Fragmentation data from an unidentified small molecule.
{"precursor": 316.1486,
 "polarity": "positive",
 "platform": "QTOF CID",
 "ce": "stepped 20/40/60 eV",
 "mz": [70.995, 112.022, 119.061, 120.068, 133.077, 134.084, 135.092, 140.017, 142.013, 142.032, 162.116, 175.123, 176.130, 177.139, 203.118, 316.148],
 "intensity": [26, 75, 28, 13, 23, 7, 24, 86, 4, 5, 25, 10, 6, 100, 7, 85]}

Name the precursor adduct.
[M+H]+
Best-fit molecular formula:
C17H21N3OS
In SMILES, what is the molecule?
Cc1nc(CC(=O)N2CC(C)CN(C)c3ccccc32)cs1
Library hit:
1-(3,5-dimethyl-2,3,4,5-tetrahydro-1H-1,5-benzodiazepin-1-yl)-2-(2-methyl-1,3-thiazol-4-yl)ethan-1-one
